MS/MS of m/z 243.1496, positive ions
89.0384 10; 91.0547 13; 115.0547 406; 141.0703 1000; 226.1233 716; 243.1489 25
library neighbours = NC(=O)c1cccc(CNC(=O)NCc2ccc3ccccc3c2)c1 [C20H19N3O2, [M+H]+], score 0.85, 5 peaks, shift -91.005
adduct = [M+H]+
formula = C15H18N2O
fragments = 226.1233 C15H16NO+; 141.0703 C11H9+
name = N-[(2S)-1-aminopropan-2-yl]-2-(naphthalen-1-yl)acetamide
smiles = c1ccc2ccccc2c1CC(=O)NC(C)CN
instrument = Bruker timsTOF Pro 2
collision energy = 20/40/60 eV combined
ccs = 160.2
